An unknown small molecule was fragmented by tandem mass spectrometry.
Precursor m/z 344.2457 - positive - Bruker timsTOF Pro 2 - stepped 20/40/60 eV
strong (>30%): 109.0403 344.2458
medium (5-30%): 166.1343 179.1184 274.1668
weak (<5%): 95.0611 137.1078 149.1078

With [M+H]+ as the ion type, we get M = 344.2457 - 1.0073 = 343.2384.
Even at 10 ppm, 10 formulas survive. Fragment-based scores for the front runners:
C16H30FN5O2 +0.2 ppm, 91%
C17H34N3O2P -1.3 ppm, 100%
C19H29N5O +3.5 ppm, 100%
C16H33N5OS -6.3 ppm, 91%
Coverage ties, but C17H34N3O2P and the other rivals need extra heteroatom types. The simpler C19H29N5O is right (+3.5 ppm; RDBE 8).
Fragments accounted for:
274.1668 C14H20N5O+, loss of C5H10
179.1184 C10H15N2O+, loss of C9H15N3
166.1343 C9H16N3+, loss of C10H14N2O
109.0403 C5H5N2O+, loss of C14H25N3
95.0611 C5H7N2+, loss of C14H23N3O
The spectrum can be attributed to 5-methyl-3-{3-[(1-methyl-1H-pyrazol-4-yl)methyl]pyrrolidine-1-carbonyl}-1-(pentan-3-yl)-1H-pyrazole, C19H29N5O, CCC(CC)n1nc(C(=O)N2CCC(Cc3cnn(C)c3)C2)cc1C.
